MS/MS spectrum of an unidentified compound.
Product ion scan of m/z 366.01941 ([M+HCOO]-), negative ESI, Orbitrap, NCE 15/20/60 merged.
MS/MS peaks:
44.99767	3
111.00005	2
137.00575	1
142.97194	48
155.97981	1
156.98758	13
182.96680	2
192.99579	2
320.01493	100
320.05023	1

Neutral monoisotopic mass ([M+HCOO]-): 366.01941 - 44.9982 = 321.0212 Da
formula_candidates=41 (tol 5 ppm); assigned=C15H12ClNO3S; error=-4.5 ppm; rdbe=10
Fragment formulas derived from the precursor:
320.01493 C15H11ClNO3S-, loss of formic acid from the adduct (CH2O2)
156.98758 C7H6ClS-, loss of C9H7NO5
142.97194 C6H4ClS-, loss of C10H9NO5
Annotation: O=C(CSc1ccc(Cl)cc1)Nc1ccc2c(c1)OCO2, C15H12ClNO3S
